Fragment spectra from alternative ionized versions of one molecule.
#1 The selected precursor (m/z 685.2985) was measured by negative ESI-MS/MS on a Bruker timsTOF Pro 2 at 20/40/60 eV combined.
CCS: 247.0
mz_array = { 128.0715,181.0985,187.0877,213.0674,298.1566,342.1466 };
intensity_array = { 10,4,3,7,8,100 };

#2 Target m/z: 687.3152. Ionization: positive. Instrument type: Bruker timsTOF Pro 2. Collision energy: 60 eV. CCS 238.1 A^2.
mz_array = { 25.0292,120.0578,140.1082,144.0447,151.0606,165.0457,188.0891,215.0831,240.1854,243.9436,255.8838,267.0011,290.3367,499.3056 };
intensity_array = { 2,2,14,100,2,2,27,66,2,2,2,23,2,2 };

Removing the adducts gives 343.1529 from 685.2985 as [2M-H]-; 343.1540 from 687.3152 as [2M+H]+.
{"formula": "C18H21N3O4", "fragments": "from the [2M+H]+ precursor, 215.0831 C12H11N2O2+, 144.0447 C9H6NO+, 140.1082 C8H14NO+", "smiles": "c1(CC#N)cccc(C(=O)N(C)CC(=O)N2CCCC(C(=O)O)C2)c1"}
